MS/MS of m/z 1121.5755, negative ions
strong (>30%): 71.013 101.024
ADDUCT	[M+HCOO]-
FORMULA	C53H88O22
FRAGMENTS	101.024 C4H5O3-, 71.013 C3H3O2-
NP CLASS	Terpenoids; Triterpenoids; Oleanane triterpenoids
SMILES	CC1(C)CCC2(COC3OC(CO)C(O)C(O)C3O)C(O)CC3(C)C(=CCC4C5(C)CCC(OC6OC(COC7OC(COC8OCC(O)C(O)C8O)C(O)C(O)C7O)C(O)C(O)C6O)C(C)(C)C5CCC43C)C2C1
REPORTED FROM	Gymnema sylvestre
INSTRUMENT	Orbitrap ID-X
COLLISION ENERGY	NCE 60%
